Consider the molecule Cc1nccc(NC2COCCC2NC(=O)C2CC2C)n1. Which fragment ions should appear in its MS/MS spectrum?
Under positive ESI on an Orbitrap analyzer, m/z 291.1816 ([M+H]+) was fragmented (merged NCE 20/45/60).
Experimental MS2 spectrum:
Big peaks | 291.182 [C15H23N4O2+]; 83.049 [C5H7O+]
Mid-size peaks | 192.113 [C10H14N3O+]; 110.071 [C5H8N3+]; 209.140 [C10H17N4O+]; 55.054 [C4H7+]; 138.091 [C8H12NO+]; 273.171 [C15H21N4O+]; 122.071 [C6H8N3+]; 96.081 [C6H10N+]; 136.087 [C7H10N3+]; 154.097 [C7H12N3O+]; 164.082 [C8H10N3O+]; 168.113 [C8H14N3O+]; 196.090; 100.075 [C5H10NO+]
